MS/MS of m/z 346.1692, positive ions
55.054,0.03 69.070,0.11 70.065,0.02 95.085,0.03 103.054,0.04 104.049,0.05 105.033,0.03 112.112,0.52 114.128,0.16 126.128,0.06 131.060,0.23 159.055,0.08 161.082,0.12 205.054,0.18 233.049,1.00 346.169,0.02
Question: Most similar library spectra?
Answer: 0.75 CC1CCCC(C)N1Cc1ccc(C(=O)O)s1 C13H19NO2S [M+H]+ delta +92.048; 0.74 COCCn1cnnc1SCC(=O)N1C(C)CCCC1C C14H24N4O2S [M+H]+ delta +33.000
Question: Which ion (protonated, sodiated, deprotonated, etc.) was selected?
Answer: [M+H]+
Question: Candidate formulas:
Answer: C17H23N5OS (-1.2 ppm), C17H29ClNO2P (-1.5 ppm), C13H26ClF2N3O3 (-3.3 ppm), C12H27NO10 (-4.6 ppm); 22 CHNOPSFCl formulas within 5 ppm
Question: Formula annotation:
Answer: C17H23N5OS
Question: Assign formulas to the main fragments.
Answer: 233.049 C10H9N4OS+, 205.054 C9H9N4S+, 112.112 C7H14N+
Question: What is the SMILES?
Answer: CC1CCCC(C)N1C(=O)CSc1nnc(-c2ccccc2)n1N
Question: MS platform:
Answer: Orbitrap ID-X
Question: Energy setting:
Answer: 45% (normalized)
